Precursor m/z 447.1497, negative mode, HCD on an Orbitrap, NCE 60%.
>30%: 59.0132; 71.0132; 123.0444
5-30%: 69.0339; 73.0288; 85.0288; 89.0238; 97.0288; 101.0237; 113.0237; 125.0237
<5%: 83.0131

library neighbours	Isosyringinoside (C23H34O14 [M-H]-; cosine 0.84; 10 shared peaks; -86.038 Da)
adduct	[M-H]-
formula	C19H28O12
precursor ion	C19H27O12-
smiles	Cc1cc(O)cc(OC2OC(COC3OC(CO)C(O)C(O)C3O)C(O)C(O)C2O)c1
name	Orcinol gentiobioside
